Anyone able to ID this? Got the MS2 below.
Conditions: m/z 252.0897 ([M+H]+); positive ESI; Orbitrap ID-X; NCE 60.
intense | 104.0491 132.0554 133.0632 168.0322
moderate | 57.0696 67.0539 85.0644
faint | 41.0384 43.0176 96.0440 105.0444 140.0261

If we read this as [M+H]+, the neutral should be 252.0897 - 1.0073 = 251.0824 Da.
Q: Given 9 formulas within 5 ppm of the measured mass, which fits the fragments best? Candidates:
C11H14N3O2P +0.2 ppm, 100%
C12H14ClN3O -0.5 ppm, 100%
C9H17NO5S -1.3 ppm, 41%
C10H10FN5O2 +2.3 ppm, 100%
C7H11F2N5O3 -2.3 ppm, 41%
Fragments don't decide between C12H14ClN3O and C11H14N3O2P here. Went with C12H14ClN3O (-0.5 ppm, RDBE 7).
Main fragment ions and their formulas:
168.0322 C7H7ClN3+, loss of C5H8O
133.0632 C7H7N3+, loss of C5H8ClO
132.0554 C7H6N3+, loss of C5H9ClO
85.0644 C5H9O+, loss of C7H6ClN3
67.0539 C5H7+, loss of C7H8ClN3O
57.0696 C4H9+, loss of C8H6ClN3O; butyl cation
43.0176 C2H3O+, loss of C10H12ClN3
Substructures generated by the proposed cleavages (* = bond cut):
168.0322 *n1nc(CCl)c2cccnc21
133.0632 *Cc1nn(*)c2ncccc12
132.0554 *Cc1nn(*)c2ncccc12
85.0644 *C1CCOCC1
The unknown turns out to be 3-(Chloromethyl)-1-(tetrahydro-2H-pyran-4-yl)-1H-pyrazolo[3,4-b]pyridine; its formula is C12H14ClN3O and its SMILES is ClCc1nn(C2CCOCC2)c2ncccc12.
